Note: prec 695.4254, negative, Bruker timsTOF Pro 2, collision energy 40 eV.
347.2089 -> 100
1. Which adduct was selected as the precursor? [2M-H]-
2. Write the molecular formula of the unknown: C18H28N4O3
3. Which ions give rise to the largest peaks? 347.2089 C18H27N4O3-
4. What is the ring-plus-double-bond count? 7
5. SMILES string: CC(C)(C)c1cn(C2CC(C(=O)O)CC2NC(=O)C2CCCC2)nn1
